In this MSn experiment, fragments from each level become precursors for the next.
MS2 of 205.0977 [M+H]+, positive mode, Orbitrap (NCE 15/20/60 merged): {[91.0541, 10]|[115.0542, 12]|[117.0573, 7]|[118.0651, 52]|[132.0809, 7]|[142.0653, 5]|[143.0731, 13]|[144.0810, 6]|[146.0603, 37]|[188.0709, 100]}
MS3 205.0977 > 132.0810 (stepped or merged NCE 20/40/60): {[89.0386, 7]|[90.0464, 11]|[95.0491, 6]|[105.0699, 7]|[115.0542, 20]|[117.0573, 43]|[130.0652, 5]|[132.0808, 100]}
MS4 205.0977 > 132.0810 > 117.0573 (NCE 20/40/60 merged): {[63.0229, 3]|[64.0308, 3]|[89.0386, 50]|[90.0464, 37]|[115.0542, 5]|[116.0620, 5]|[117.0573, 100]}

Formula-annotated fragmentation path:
C11H13N2O2+ -(C2H3NO2)-> C9H10N+ -(CH3)-> C8H7N+
Molecular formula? C11H12N2O2. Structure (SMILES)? NC(Cc1c[nH]c2ccccc12)C(=O)O. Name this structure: tryptophan.
